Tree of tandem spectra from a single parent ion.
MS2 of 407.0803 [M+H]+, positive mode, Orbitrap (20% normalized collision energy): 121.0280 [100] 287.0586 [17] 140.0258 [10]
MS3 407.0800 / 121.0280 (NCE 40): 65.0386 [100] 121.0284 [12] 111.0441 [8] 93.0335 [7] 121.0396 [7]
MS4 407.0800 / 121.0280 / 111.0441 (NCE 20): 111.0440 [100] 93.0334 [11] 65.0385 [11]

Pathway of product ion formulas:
C22H16ClN2O4+, minus C15H11ClN2O2 gives C7H5O2+
- Deduce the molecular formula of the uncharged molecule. C22H15ClN2O4
- Chemical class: Benzene and substituted derivatives / Anilides
- Canonical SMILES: c1cccc2c1C(=O)N(Cc1cc(Cl)ccc1NC(=O)c1ccccc1O)C2=O
- So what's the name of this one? CPPHA
